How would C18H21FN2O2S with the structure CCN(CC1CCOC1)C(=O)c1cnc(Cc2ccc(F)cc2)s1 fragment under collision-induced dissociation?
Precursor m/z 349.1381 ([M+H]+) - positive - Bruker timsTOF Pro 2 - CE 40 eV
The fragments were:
# low (<5%)
86.0604 [C4H8NO+], 349.1390 [C18H22FN2O2S+]
# mid (5-30%)
83.0494 [C5H7O+], 98.0062 [C4H4NS+]
# high (>30%)
109.0453 [C7H6F+], 192.0288 [C10H7FNS+], 220.0237 [C11H7FNOS+]
CCS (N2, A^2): 184.2
